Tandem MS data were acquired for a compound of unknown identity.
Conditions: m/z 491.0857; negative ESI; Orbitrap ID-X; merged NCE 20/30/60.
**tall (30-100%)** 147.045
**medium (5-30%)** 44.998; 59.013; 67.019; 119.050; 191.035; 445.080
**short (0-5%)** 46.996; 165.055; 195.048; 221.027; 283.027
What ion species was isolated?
[M+HCOO]-
Elemental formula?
C18H22O11S
Propose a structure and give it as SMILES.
CSC(=O)OCC1=CC2OC(=O)C3=COC(OC4OC(CO)C(O)C(O)C4O)C1C32
Any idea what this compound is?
Paederoside
Source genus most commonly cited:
Paederia
